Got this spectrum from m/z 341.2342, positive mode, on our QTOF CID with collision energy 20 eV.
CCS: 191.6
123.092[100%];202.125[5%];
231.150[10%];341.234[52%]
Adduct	[M+H]+
Formula	C20H28N4O
Precursor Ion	C20H29N4O+
Name	(3S,4S)-1-benzyl-4-methyl-N-[(1,3,5-trimethyl-1H-pyrazol-4-yl)methyl]pyrrolidine-3-carboxamide
Smiles	Cc1nn(C)c(C)c1CNC(=O)C1CN(Cc2ccccc2)CC1C
